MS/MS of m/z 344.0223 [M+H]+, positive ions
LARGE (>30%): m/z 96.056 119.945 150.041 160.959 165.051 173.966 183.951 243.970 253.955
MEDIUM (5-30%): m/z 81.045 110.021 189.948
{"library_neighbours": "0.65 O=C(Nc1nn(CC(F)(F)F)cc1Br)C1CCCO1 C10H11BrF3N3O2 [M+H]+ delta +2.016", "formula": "C10H13BrF3N3O2", "precursor_ion": "C10H14BrF3N3O2+", "fragments": "253.955 C6H4BrF3N3+, 243.970 C5H6BrF3N3+, 183.951 C5H3BrN3+, 173.966 C4H5BrN3+, 150.041 C5H5F3N2+", "smiles": "O(CC(=O)Nc1nn(CC(F)(F)F)cc1Br)C(C)C", "instrument": "Bruker timsTOF Pro 2", "collision_energy": "60 eV", "ccs": "234.0"}
